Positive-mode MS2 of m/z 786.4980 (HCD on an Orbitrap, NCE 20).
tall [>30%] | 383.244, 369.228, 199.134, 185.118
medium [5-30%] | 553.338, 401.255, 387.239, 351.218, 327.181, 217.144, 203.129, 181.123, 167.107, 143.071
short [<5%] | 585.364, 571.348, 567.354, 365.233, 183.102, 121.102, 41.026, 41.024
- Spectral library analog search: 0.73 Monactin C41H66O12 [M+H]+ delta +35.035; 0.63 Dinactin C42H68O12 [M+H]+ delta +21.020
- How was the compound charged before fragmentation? [M+NH4]+
- Which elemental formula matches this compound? C41H68O13
- Which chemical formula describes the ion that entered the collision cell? C41H72NO13+
- What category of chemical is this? Organic acids and derivatives > Carboxylic acids and derivatives > Tetracarboxylic acids and derivatives
- Resolved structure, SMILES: CCC(O)CC1CCC(C(C)C(=O)OC(C)CC2CCC(C(C)C(=O)OC(C)CC3CCC(C(C)C(=O)OC(C)CC4CCC(C(C)C(=O)O)O4)O3)O2)O1
